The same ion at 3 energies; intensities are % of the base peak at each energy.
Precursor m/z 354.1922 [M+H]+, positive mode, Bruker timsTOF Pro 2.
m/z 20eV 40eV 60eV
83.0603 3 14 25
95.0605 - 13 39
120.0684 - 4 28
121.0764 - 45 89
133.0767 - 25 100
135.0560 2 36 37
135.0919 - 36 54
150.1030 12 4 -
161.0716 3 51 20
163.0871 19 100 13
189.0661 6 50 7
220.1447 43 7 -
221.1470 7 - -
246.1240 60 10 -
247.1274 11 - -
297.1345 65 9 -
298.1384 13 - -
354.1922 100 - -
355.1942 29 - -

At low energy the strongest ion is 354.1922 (C19H24N5O2+), but at high energy 133.0767 (C8H9N2+) outgrows it.
Major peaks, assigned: 297.1345 C16H17N4O2+; 246.1240 C13H16N3O2+; 220.1447 C12H18N3O+; 189.0661 C10H9N2O2+; 163.0871 C9H11N2O+; 161.0716 C9H9N2O+; 150.1030 C8H12N3+; 135.0919 C8H11N2+
What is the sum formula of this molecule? C19H23N5O2
Structure, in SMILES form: Cc1ncccc1NC(=O)C1CCC(=O)N(C2CC2)C1c1nccn1C
